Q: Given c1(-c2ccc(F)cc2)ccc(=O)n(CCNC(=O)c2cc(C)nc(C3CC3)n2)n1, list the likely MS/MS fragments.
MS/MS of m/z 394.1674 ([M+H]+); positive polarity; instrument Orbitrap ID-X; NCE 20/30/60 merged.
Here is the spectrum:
45.0335=0.02,68.0494=0.07,92.0494=0.02,133.0760=0.47 (C8H9N2+),135.0916=0.03 (C8H11N2+),148.0557=0.03,149.1073=0.04,160.0869=0.16 (C9H10N3+),172.0559=0.02,176.0508=0.02,176.1183=0.02 (C10H14N3+),189.0824=0.04 (C11H10FN2+),191.0615=0.04 (C10H8FN2O+),204.1132=1.00 (C11H14N3O+),217.0772=0.65 (C12H10FN2O+),394.1672=0.93 (C21H21FN5O2+)
